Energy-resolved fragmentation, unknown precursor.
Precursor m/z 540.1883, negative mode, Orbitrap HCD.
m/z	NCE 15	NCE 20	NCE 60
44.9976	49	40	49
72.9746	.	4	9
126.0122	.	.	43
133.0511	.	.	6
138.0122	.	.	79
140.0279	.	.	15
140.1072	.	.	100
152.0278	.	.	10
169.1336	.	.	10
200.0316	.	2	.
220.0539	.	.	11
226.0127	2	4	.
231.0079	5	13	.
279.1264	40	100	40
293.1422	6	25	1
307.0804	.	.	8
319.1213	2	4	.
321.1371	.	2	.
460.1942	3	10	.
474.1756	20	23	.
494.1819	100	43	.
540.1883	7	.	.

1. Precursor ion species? [M+HCOO]-
2. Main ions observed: 494.1819 C23H27F3N5O2S-
3. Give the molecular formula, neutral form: C23H28F3N5O2S
4. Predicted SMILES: CCCNC(=O)C1CCCN(c2ccc(SCC(=O)NCc3ccc(C(F)(F)F)cc3)nn2)C1
